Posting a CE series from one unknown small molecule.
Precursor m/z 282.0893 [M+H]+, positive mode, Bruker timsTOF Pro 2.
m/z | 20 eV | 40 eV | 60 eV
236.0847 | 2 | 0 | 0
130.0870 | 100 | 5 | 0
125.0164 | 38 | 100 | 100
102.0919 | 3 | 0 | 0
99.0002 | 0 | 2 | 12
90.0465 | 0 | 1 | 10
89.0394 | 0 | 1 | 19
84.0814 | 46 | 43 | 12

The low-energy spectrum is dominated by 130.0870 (C6H12NO2+), the high-energy spectrum by 125.0164 (C7H6Cl+).
1. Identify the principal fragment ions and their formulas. 130.0870 C6H12NO2+; 125.0164 C7H6Cl+; 89.0394 C7H5+; 84.0814 C5H10N+
2. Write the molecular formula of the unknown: C14H16ClNO3
3. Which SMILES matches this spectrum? CC(C(=O)O)N(C(=O)Cc1ccc(Cl)cc1)C1CC1
